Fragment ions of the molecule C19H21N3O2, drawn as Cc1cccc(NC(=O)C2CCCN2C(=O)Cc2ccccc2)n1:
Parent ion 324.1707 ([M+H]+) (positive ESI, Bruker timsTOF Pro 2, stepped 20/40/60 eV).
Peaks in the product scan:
peak_mz,RA,assignment
70.0659,370,C4H8N+
91.0548,302,C7H7+
109.0767,176,C6H9N2+
188.1079,999,C12H14NO+
206.1301,51,C11H16N3O+
209.1078,56,
216.1028,446,C13H14NO2+
227.1182,21,
306.1606,223,C19H20N3O+
324.1712,737,C19H22N3O2+
